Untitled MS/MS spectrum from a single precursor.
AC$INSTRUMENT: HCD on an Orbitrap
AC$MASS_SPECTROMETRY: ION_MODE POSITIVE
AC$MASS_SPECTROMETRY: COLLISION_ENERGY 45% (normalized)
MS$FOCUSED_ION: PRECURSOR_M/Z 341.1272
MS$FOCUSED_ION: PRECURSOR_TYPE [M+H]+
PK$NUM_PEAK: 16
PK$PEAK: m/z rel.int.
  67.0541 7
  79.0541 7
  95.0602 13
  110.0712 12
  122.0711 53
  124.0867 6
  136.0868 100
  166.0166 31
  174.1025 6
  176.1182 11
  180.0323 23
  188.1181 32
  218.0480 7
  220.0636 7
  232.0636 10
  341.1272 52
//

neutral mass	340.1203
precursor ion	C17H18ClN6+
fragments	188.1181 C11H14N3+, 136.0868 C7H10N3+, 122.0711 C6H8N3+
formula	C17H17ClN6
rdbe	12
groups	aniline nitrogen, nitrile, pyridine, pyrrolidine, pyrimidine, aryl chloride
smiles	Cc1ccnc(N2CC3CN(c4ncc(C#N)cc4Cl)CC3C2)n1
